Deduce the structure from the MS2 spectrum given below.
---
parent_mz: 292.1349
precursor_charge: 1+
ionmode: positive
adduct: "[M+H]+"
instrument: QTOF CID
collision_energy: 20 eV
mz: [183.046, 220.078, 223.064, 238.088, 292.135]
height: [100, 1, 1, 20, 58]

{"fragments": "238.088 C12H13FNO3+, 183.046 C9H8FO3+", "formula": "C16H18FNO3", "smiles": "C#CCN(CC1CC1)C(=O)c1cc(OC)c(OC)cc1F"}
